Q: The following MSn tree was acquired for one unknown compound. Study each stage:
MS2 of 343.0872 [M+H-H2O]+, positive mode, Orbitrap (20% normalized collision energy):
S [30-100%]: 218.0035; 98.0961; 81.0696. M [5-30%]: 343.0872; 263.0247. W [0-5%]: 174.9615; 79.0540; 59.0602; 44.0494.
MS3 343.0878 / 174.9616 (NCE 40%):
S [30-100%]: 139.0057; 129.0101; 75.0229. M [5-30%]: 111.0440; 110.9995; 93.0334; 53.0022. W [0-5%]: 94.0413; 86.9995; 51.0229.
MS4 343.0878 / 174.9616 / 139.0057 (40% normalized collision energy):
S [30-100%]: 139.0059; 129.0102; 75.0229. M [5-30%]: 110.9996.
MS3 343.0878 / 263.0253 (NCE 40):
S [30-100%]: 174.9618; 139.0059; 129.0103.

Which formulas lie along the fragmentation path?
C15H20ClN2O3S+, minus C9H16N2O gives C6H4ClO2S+
C15H20ClN2O3S+, minus C6H8 gives C9H12ClN2O3S+
Formula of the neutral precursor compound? C15H21ClN2O4S
What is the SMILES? c1cc(S(=O)(=O)NC(C)C(=O)NCC2(O)CCCC2)ccc1Cl
